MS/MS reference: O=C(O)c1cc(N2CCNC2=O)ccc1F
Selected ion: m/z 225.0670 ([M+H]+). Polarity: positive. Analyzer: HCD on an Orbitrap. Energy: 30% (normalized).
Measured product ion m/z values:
> 30 %:
207.056 [C10H8FN2O2+]
5–30 %:
179.061 [C9H8FN2O+], 197.072 [C9H10FN2O2+]
≤ 5 %:
109.045 [C7H6F+], 136.056 [C8H7FN+]
